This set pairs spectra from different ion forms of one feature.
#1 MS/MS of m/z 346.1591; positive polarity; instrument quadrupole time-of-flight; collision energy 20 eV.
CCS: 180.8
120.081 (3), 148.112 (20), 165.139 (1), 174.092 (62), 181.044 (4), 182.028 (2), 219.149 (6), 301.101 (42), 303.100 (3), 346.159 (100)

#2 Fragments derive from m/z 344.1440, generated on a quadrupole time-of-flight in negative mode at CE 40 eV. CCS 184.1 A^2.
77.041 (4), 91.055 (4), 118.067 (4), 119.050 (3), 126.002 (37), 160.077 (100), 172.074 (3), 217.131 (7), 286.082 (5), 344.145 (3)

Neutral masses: 345.1518 from 346.1591 as [M+H]+, 345.1513 from 344.1440 as [M-H]-.
Which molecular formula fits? C18H23N3O2S
Exercise: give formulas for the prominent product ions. from the [M-H]- precursor, 286.082 C15H14N2O2S-, 160.077 C10H10NO-, 126.002 C5H4NOS-, 91.055 C7H7-, 77.041 C6H5-
SMILES: CN(C)CC(NC(=O)CCNC(=O)c1ccsc1)c1ccccc1
